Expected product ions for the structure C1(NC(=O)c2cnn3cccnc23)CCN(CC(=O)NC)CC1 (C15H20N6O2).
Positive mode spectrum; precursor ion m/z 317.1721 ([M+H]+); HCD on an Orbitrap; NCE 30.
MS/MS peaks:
s, >30% | 96.0805 [C6H10N+],146.0348 [C7H4N3O+],155.1177 [C8H15N2O+],164.0453,215.0929 [C11H11N4O+]
m, 5-30% | 101.0708 [C4H9N2O+],229.1088 [C12H13N4O+],258.1350 [C13H16N5O+],317.1705 [C15H21N6O2+]
w, <5% | 84.0807 [C5H10N+],124.0756 [C7H10NO+],145.0510 [C7H5N4+]
